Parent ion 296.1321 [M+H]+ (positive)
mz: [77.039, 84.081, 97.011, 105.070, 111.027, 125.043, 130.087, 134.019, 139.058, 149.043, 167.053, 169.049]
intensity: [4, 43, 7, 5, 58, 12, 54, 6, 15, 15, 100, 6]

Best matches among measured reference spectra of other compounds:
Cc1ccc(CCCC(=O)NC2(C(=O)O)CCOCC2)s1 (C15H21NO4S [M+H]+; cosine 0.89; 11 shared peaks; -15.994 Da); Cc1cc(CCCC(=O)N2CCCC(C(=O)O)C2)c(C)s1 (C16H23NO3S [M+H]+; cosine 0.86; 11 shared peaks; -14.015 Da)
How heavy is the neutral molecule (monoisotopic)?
295.1242
Formula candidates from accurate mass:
C15H21NO3S (+2.1 ppm), C13H23F2NS2 (+2.8 ppm), C12H20ClF2N3O (-5.0 ppm), C14H24Cl2FN (-7.3 ppm), C15H18FNO4 (+9.6 ppm); 20 CHNOPSFCl formulas within 10 ppm
State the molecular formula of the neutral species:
C15H21NO3S
Looking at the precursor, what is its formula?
C15H22NO3S+
Major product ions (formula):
167.053 C9H11OS+; 149.043 C9H9S+; 130.087 C6H12NO2+; 111.027 C6H7S+; 84.081 C5H10N+
Characteristic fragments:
84.081 = tetrahydropyridinium (piperidine type)
What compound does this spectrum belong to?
1-[4-(5-methylthiophen-2-yl)butanoyl]piperidine-2-carboxylic acid
Annotated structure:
Cc1ccc(CCCC(=O)N2CCCCC2C(=O)O)s1
Instrument:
Bruker timsTOF Pro 2
Energy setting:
20/40/60 eV combined
Collision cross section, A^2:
165.4
